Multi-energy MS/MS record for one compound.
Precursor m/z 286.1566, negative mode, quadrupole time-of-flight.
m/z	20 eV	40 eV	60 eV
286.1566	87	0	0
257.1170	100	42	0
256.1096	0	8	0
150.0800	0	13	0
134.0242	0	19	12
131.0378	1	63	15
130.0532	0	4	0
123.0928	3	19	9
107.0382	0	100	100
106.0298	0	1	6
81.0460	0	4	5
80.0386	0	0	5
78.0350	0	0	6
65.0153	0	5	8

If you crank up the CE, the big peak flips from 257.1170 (C14H15N3O2-) to 107.0382 (C6H5NO-).
Adduct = [M-H]-
Formula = C16H21N3O2
Smiles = CCOc1ccc(NC(=O)c2cc(CC(C)C)n[nH]2)cc1
